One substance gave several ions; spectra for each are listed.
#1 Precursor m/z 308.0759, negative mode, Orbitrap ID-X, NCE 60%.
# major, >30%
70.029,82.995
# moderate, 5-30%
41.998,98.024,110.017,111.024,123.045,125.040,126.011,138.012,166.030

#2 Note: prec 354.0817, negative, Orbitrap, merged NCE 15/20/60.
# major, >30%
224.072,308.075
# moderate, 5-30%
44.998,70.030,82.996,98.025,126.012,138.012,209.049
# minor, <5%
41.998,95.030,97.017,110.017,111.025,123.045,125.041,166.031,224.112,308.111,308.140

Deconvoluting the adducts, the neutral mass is 309.0832 from 308.0759 as [M-H]-; 309.0835 from 354.0817 as [M+HCOO]-.
So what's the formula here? C15H16FNO3S. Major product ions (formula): from the [M+HCOO]- precursor, 308.075 C15H15FNO3S-; 138.012 C7H3FO2-; 98.025 C4H4NO2-; 82.996 C4H3S-; 70.030 C3H4NO-. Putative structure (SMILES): COc1ccc(C(=O)NCC(C)(O)c2cccs2)cc1F.
